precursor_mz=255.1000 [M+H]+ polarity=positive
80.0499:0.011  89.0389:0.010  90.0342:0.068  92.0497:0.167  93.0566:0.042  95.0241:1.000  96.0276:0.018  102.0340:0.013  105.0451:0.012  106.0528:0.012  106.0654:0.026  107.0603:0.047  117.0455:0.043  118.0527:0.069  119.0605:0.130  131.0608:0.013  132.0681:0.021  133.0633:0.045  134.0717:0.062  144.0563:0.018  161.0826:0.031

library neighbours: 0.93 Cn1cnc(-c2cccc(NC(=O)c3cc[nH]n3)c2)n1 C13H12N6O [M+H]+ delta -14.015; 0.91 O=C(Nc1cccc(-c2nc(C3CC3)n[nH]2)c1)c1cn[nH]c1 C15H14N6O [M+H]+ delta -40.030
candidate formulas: C9H11FN6O2 (-0.1 ppm), C11H14F4O2 (-1.1 ppm), C12H10N6O (+4.4 ppm), C8H15FN2O6 (+5.2 ppm), C8H16ClFN4O2 (-7.3 ppm); 26 CHNOPSFCl formulas within 10 ppm
formula: C12H10N6O
fragments: 161.0826 C8H9N4+, 95.0241 C4H3N2O+, 92.0497 C6H6N+, 90.0342 C6H4N+
smiles: [nH]1cnnc1-c1cccc(NC(=O)c2cn[nH]c2)c1
instrument: Bruker timsTOF Pro 2
collision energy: 60 eV
